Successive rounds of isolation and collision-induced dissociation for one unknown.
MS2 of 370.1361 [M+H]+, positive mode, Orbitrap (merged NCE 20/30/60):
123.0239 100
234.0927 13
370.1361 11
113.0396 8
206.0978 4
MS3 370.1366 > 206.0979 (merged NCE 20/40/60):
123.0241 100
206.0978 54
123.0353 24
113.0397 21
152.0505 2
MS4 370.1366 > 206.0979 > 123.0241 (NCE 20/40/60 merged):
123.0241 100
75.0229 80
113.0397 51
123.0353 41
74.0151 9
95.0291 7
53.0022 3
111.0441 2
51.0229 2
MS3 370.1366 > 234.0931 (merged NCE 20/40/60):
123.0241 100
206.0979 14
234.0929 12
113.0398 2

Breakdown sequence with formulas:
C20H18F2N3O2+ -(C8H5FN2O)-> C12H13FNO+ -(C5H9N)-> C7H4FO+
formula: C20H17F2N3O2
smiles: c1cc(F)ccc1-c1noc(C2CCCN(C(=O)c3ccc(F)cc3)C2)n1
name: (R)-ADX-47273
